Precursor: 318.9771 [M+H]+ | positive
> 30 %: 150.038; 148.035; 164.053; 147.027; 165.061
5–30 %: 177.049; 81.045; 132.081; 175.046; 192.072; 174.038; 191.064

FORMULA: C10H11IN2S
PRECURSOR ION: C10H12IN2S+
FRAGMENTS: 164.053 C9H10NS+, 150.038 C8H8NS+, 148.035 C9H8S+
SMILES: Cc1sc(C)c(C2C=CNC=N2)c1I
NAME: 6-(4-iodo-2,5-dimethyl-3-thienyl)-1,6-dihydropyrimidine
INSTRUMENT: Orbitrap ID-X
COLLISION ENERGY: NCE 45%
